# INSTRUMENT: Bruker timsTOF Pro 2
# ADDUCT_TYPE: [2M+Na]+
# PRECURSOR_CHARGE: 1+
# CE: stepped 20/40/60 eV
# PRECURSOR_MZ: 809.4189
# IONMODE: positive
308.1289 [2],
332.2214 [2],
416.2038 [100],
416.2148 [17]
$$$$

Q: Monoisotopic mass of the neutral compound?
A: 393.2165
Q: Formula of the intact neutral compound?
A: C22H27N5O2
